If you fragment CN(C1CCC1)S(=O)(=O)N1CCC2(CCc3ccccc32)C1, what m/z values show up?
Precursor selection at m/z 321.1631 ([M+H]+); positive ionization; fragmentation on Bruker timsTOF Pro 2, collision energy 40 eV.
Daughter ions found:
129.0703 100 C10H9+
157.1017 39 C12H13+
143.0857 28 C11H11+
142.0778 27 C11H10+
84.0818 24 C5H10N+
115.0550 18 C9H7+
128.0626 18 C10H8+
123.0227 14
155.0859 10 C12H11+
172.1129 10 C12H14N+
169.1023 9
93.9960 9 CH4NO2S+
141.0705 7 C11H9+
170.1003 6
177.0694 6 C6H13N2O2S+
145.1021 6 C11H13+
Collision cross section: 172.3
